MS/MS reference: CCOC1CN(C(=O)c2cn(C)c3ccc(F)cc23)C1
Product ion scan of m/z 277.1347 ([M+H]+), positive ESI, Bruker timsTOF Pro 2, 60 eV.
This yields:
MZ: 176.0510 i: 63 label: C10H7FNO+
MZ: 161.0275 i: 5 label: C9H4FNO+
MZ: 148.0561 i: 98 label: C9H7FN+
MZ: 146.0404 i: 25 label: C9H5FN+
MZ: 129.0483 i: 10
MZ: 128.0497 i: 35 label: C9H6N+
MZ: 121.0449 i: 28
MZ: 107.0293 i: 5
MZ: 101.0387 i: 100
MZ: 95.0294 i: 6
MZ: 75.0230 i: 18
CCS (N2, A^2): 164.1
